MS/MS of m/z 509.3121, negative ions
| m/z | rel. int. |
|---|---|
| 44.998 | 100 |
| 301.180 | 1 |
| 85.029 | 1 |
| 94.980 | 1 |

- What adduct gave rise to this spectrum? [M+HCOO]-
- What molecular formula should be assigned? C27H44O6
- 2D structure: CC(C)CCC(O)C(C)(O)C1CCC2(O)C3=CC(=O)C4CC(O)C(O)CC4(C)C3CCC12C
- Name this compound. Ponasterone A
- Known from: Taxus cuspidata, Taxus brevifolia, among others
- Instrument: Orbitrap ID-X
- CE: NCE 60%
